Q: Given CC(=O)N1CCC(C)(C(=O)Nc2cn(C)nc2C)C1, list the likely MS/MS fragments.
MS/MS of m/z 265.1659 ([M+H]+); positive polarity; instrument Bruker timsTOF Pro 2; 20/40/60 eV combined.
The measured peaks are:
ABUNDANT (>30%) at m/z 84.082 265.166.
LESS ABUNDANT (5-30%) at m/z 126.092 247.156 223.156.
LOW ABUNDANCE (<5%) at m/z 82.067 112.088 205.145 138.067.
